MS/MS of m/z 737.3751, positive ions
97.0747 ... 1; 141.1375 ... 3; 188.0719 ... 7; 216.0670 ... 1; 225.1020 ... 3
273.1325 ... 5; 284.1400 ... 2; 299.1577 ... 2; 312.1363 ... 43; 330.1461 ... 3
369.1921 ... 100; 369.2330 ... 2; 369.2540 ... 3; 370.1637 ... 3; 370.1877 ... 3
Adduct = [2M+H]+
Formula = C20H24N4O3
Smiles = n1cc(C2CN(C(=O)c3ccc(C(=O)NC4CC4)cc3)CCO2)cn1CC
Name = N-cyclopropyl-4-[2-(1-ethyl-1H-pyrazol-4-yl)morpholine-4-carbonyl]benzamide
Instrument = Bruker timsTOF Pro 2
Collision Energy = 40 eV
Ccs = 273.0
